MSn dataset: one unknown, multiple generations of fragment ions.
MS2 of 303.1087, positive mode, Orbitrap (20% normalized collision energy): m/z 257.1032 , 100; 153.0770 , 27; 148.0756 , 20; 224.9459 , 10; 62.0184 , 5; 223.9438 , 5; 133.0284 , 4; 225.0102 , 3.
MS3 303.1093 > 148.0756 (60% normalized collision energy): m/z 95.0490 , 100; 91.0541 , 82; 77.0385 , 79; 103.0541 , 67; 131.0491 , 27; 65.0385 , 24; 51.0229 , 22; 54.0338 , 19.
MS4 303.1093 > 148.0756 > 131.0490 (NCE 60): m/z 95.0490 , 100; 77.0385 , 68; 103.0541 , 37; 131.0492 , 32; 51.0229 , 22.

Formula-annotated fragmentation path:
C14H15N4O4+ -(C5H5N3O3)-> C9H10NO+ -(H3N)-> C9H7O+
- Precursor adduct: [M+H]+
- Predicted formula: C14H14N4O4
- Assigned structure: O=C(O)C1c2ccccc2OCCN1C(=O)Cn1nccn1
